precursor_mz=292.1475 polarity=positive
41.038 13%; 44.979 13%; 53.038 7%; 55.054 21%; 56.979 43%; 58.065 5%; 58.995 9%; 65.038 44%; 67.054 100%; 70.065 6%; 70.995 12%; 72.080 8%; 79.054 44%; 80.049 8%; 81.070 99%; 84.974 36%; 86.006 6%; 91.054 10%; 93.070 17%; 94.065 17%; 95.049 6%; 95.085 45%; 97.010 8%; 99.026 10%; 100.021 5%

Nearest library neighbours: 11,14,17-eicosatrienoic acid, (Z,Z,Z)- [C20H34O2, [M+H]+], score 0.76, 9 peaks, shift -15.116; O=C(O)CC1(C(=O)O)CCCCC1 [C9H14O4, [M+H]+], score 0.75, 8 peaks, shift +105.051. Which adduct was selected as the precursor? [M+H]+. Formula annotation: C15H21N3OS. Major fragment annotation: 95.085 C7H11+; 94.065 C6H8N+; 93.070 C7H9+; 81.070 C6H9+; 79.054 C6H7+; 67.054 C5H7+; 65.038 C5H5+; 55.054 C4H7+. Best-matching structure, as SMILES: O=C(c1csnn1)N(CCC1CC2CCC1C2)C1CC1. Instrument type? Orbitrap ID-X. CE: NCE 60.
